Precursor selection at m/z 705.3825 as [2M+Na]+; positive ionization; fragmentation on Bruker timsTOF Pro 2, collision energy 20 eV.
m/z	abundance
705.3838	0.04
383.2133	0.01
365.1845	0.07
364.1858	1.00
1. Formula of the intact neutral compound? C17H23N7O
2. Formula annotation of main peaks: 364.1858 C17H23N7NaO+
